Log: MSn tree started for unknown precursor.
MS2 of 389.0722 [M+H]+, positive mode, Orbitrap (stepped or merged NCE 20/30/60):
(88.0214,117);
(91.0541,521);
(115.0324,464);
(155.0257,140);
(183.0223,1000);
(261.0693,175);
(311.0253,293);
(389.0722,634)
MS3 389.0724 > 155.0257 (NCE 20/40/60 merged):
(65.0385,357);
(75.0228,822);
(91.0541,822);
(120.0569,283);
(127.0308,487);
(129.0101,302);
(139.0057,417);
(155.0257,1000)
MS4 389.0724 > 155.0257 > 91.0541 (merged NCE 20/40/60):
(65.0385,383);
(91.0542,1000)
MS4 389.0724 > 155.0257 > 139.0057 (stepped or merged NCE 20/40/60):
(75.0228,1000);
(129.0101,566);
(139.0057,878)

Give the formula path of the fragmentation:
C19H18ClN2O3S+ -(C11H10N2O2S)-> C8H8ClO+ -(CHClO)-> C7H7+
Formula	C19H17ClN2O3S
Smiles	O=c1[nH]c(SCCOc2ccc(Cl)cc2)nc(O)c1Cc1ccccc1
